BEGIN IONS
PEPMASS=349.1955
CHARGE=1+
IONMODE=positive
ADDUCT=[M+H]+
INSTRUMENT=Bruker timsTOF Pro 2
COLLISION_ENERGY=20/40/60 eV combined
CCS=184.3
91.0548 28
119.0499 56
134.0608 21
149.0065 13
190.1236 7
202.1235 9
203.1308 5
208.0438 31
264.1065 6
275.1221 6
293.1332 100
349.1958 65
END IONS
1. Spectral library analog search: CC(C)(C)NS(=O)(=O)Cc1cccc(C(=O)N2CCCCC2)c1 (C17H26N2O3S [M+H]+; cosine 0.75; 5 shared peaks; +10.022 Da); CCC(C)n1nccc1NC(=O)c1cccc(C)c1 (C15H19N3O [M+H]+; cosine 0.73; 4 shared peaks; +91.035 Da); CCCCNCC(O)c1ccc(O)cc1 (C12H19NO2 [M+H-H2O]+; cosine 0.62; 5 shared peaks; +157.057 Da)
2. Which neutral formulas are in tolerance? C16H26F6O (-1.6 ppm), C19H28N2O2S (+3.1 ppm), C21H26F2O2 (-5.4 ppm), C12H25FN8OS (+7.5 ppm); 40 CHNOPSFCl formulas within 10 ppm
3. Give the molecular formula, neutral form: C19H28N2O2S
4. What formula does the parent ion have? C19H29N2O2S+
5. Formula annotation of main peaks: 293.1332 C15H21N2O2S+, 208.0438 C10H10NO2S+, 134.0608 C8H8NO+, 119.0499 C8H7O+, 91.0548 C7H7+
6. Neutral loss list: C4H8 (butene) to 293.1332
7. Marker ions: 91.0548 = benzyl/tropylium
8. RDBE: 7
9. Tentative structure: C1CCCCN1C(=O)c1cccc(CSCC(=O)NC(C)(C)C)c1
10. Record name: N-tert-butyl-2-({[3-(piperidine-1-carbonyl)phenyl]methyl}sulfanyl)acetamide
